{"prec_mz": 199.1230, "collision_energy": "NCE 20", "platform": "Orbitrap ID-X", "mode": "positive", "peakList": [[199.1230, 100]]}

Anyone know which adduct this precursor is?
[M+H]+
So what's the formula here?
C13H14N2
